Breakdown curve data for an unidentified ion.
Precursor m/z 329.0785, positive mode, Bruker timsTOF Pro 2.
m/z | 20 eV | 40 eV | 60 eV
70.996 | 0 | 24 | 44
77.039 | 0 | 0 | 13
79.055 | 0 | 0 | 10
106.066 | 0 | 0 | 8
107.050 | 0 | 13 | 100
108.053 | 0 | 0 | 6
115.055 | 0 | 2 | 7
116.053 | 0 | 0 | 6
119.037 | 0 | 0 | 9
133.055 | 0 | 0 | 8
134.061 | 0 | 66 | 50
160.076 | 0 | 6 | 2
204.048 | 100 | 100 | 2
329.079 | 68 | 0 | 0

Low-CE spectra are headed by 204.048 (C11H10NOS+); high-CE spectra are headed by 107.050 (C7H7O+).
Adduct: [M+H]+
Major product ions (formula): 204.048 C11H10NOS+, 107.050 C7H7O+, 77.039 C6H5+
Composition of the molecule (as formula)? C17H16N2OS2
Suggested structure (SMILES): COc1ccccc1-c1nc(CSc2ccc(C)cn2)cs1
